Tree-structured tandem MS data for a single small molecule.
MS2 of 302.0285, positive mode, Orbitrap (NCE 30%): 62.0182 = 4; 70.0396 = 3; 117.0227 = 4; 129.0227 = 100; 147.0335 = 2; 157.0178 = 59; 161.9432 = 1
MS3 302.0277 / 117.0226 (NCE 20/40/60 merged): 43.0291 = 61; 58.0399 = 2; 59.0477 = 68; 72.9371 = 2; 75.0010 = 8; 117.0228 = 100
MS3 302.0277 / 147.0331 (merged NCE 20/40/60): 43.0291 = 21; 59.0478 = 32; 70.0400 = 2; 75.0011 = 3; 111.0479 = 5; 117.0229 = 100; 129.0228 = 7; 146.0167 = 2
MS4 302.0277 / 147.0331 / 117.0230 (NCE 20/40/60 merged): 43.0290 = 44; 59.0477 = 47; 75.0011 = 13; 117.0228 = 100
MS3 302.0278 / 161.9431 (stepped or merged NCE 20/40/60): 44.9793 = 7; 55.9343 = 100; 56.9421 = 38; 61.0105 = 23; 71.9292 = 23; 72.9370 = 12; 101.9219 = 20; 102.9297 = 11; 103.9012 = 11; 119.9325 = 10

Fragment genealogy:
C10H10ClFN5OS+, minus C8H5ClFNO gives C2H5N4S+
1. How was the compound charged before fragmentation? [M+H]+
2. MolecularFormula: C10H9ClFN5OS
3. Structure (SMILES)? Nc1nc(SCC(=O)Nc2ccc(F)c(Cl)c2)n[nH]1
